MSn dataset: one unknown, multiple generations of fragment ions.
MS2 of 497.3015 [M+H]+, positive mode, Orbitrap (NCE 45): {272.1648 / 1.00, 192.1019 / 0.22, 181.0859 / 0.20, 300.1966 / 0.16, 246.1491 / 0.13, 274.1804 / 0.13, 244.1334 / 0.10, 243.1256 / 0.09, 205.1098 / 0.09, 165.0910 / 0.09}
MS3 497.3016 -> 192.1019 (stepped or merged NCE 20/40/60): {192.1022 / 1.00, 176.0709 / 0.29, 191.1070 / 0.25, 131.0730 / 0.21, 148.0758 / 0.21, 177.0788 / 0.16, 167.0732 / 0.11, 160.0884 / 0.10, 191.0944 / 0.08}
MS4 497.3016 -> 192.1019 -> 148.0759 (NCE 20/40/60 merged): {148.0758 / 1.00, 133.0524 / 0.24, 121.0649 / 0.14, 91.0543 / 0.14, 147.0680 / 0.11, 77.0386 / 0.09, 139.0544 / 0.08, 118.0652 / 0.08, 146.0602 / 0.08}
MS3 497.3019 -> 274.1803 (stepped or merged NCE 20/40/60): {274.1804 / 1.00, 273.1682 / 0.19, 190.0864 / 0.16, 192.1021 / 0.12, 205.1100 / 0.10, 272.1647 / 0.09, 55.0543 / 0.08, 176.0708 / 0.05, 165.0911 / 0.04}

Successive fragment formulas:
C29H41N2O5+ -(C18H27NO3)-> C11H14NO2+ -(C2H4O)-> C9H10NO+
C29H41N2O5+ -(C12H17NO3)-> C17H24NO2+
- Proposed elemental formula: C29H40N2O5
- Can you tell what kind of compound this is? Alkaloids and derivatives / Emetine alkaloids
- Enter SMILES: C1(CC)C[N+]2([O-])CCc3cc(OC)c(OC)cc3C2CC1CC1NCCc2cc(OC)c(OC)cc21
- Which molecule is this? challenge-213
